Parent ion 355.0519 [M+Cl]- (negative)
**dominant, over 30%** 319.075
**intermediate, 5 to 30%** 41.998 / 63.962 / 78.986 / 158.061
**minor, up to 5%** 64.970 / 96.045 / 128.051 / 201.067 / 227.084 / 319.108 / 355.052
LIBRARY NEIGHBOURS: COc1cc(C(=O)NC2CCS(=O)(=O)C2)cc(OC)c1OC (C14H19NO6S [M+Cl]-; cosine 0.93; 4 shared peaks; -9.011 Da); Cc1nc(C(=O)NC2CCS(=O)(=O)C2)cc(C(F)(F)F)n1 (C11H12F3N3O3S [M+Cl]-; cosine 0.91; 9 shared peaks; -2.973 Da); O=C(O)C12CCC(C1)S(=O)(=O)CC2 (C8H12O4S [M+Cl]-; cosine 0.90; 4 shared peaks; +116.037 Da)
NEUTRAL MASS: 320.0831
FORMULA: C15H16N2O4S
SMILES: COc1ccc2nccc(C(=O)NC3CCS(=O)(=O)C3)c2c1
INSTRUMENT: Orbitrap ID-X
COLLISION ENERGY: merged NCE 15/20/60
